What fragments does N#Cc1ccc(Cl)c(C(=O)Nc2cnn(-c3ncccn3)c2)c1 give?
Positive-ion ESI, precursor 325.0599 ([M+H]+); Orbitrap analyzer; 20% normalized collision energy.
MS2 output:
163.9897	0.097
248.0222	0.024
325.0598	1.000
